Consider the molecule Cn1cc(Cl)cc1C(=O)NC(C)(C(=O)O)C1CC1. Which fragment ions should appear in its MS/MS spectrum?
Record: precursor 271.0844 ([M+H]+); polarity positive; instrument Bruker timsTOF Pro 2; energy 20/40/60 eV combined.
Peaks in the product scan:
strong (>30%): 142.0063 [C6H5ClNO+]
medium (5-30%): 78.0345 [C5H4N+] 87.0002 114.0108 [C5H5ClN+] 116.0265 [C5H7ClN+] 159.0328 [C6H8ClN2O+]
weak (<5%): 84.0812 [C5H10N+] 113.0603 [C6H9O2+] 225.0798 [C11H14ClN2O+] 271.0847 [C12H16ClN2O3+]
CCS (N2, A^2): 158.2
